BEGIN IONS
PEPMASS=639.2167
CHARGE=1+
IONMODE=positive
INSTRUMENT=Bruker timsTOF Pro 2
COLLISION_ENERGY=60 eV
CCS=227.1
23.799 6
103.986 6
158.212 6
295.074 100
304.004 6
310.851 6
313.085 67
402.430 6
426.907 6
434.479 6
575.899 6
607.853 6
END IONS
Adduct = [2M+H]+
Neutral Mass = 319.1042
Formula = C17H18FNO2S
Precursor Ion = C34H37F2N2O4S2+
